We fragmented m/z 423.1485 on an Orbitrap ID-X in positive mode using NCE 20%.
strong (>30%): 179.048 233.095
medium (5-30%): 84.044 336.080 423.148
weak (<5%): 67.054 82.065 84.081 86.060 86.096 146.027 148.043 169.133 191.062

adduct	[M+H]+
neutral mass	422.1424
precursor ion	C19H24FN4O4S+
fragments	233.095 C9H17N2O3S+; 179.048 C5H11N2O3S+; 84.044 C4H6NO+
formula	C19H23FN4O4S
rdbe	10
groups	sulfonamide, benzene ring, morpholine, pyrrolidine, aryl fluoride
smiles	O=S(=O)(N1CCOCC1)N1CCC(COc2ccc(-c3cccc(F)c3)nn2)C1
